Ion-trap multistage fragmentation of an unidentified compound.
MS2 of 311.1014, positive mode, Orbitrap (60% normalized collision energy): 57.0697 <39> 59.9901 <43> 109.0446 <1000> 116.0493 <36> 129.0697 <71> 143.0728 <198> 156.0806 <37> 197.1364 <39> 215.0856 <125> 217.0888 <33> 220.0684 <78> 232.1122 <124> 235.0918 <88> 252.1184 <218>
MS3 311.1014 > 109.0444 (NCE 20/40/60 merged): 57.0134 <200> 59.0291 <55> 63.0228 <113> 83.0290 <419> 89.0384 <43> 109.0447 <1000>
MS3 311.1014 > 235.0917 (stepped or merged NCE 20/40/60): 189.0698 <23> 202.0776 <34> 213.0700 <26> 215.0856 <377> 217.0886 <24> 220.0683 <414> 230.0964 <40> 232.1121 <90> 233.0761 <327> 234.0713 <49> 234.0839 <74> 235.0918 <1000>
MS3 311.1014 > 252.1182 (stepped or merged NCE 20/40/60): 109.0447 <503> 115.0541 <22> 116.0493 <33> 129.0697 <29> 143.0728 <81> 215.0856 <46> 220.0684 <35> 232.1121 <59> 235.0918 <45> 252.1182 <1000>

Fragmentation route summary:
C18H16FN2S+ -(C11H10N2S)-> C7H6F+
C18H16FN2S+ -(CH4N2S)-> C17H12F+
C18H16FN2S+ -(CHNS)-> C17H15FN+
Question: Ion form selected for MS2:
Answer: [M+H]+
Question: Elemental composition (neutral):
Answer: C18H15FN2S
Question: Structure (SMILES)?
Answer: Fc1ccc(C2NC(=S)NC3=C2CCc2ccccc23)cc1
